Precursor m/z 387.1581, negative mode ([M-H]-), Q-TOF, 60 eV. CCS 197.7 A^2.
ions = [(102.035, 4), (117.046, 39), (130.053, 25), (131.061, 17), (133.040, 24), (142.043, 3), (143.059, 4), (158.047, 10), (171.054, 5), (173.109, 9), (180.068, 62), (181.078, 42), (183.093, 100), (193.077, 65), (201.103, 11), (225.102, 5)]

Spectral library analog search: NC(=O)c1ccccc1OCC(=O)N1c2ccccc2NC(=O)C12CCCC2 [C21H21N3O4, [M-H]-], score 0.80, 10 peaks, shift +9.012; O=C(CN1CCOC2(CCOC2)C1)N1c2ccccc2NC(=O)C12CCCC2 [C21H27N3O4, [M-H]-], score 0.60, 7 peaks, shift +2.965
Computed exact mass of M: 388.1648
Candidate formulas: C18H26F6S (-1.5 ppm), C21H20N6O2 (+1.6 ppm), C17H28N2O6S (-3.7 ppm); 107 CHNOPSFCl formulas within 10 ppm
Suggest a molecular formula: C21H20N6O2
Determine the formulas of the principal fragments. 183.093 C12H11N2-, 181.078 C12H9N2-, 180.068 C12H8N2-, 130.053 C8H6N2-, 117.046 C7H5N2-
Proposed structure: O=C(Cn1nnc(-c2ccccc2)n1)N1c2ccccc2NC(=O)C12CCCC2
Known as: 1'-[2-(5-phenyl-2H-1,2,3,4-tetrazol-2-yl)acetyl]-3',4'-dihydro-1'H-spiro[cyclopentane-1,2'-quinoxalin]-3'-one
